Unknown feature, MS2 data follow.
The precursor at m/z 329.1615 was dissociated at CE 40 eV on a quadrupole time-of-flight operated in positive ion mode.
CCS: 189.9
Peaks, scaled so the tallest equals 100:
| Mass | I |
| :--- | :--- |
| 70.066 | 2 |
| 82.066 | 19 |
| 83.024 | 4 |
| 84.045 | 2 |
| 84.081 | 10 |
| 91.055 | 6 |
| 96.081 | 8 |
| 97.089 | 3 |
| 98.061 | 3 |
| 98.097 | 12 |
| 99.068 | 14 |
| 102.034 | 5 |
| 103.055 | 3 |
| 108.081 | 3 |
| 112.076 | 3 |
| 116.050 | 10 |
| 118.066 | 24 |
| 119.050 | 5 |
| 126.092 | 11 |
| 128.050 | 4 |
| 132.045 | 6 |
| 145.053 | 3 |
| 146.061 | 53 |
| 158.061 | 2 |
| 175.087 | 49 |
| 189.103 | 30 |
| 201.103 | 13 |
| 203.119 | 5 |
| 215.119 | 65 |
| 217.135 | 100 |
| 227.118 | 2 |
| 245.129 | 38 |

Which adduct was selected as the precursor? [M+H]+
What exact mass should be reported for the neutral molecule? 328.1535
What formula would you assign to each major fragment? 217.135 C13H17N2O+; 215.119 C13H15N2O+; 146.061 C9H8NO+
The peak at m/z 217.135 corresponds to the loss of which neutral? C4H4N2O2
What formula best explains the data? C17H20N4O3
2D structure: Cc1noc(C2CN(CCOc3cccc(C#N)c3)CC(C)O2)n1
